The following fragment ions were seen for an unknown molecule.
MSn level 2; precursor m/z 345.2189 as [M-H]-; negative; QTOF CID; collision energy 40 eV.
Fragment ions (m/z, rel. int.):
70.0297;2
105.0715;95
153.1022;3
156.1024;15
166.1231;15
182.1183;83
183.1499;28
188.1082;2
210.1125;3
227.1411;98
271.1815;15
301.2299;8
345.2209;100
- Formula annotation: C20H30N2O3
- What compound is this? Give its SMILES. Cc1ccccc1CCNC(=O)C(C)N1CCCC(CCC(=O)O)C1
